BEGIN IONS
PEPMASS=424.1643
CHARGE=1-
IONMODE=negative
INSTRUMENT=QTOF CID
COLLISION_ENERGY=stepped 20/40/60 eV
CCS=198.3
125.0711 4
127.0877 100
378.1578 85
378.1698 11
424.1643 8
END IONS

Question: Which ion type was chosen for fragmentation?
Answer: [M+HCOO]-
Question: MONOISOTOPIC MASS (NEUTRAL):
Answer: 379.1663
Question: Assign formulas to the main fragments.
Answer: 378.1578 C19H25ClN3O3-, 127.0877 C6H11N2O-, 125.0711 C6H9N2O-
Question: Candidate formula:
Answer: C19H26ClN3O3
Question: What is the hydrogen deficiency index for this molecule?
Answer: 8
Question: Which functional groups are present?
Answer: amide, urea, benzene ring, piperidine, aryl chloride
Question: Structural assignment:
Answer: NC(=O)C1CCN(C(=O)NCC2(c3cccc(Cl)c3)CCOCC2)CC1
